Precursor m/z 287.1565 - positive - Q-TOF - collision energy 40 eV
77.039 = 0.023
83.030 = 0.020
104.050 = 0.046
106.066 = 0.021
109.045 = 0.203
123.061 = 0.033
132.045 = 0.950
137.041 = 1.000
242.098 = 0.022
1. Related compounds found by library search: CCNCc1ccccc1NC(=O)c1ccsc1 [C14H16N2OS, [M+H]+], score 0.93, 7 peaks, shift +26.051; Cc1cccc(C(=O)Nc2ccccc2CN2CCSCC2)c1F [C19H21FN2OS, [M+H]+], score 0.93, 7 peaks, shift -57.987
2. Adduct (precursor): [M+H]+
3. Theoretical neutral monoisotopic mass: 286.1481
4. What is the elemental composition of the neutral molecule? C17H19FN2O
5. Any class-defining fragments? 109.045 = fluorobenzyl; 77.039 = phenyl
6. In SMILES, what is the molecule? CCNCc1ccccc1NC(=O)c1ccc(F)c(C)c1
